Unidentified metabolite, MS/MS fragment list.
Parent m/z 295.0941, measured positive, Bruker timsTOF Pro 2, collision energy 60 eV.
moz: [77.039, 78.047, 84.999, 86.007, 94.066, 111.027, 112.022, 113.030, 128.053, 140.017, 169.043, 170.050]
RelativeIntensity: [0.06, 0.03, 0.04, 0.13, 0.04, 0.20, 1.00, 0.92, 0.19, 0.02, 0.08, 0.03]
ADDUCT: [M+H]+
PRECURSOR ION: C14H19N2OS2+
FORMULA: C14H18N2OS2
GROUPS: amide; thiophene; thiazole
SMILES: CC(C)c1ncc(C(=O)N(C)C(C)c2cccs2)s1
NAME: N-methyl-2-(propan-2-yl)-N-[1-(thiophen-2-yl)ethyl]-1,3-thiazole-5-carboxamide
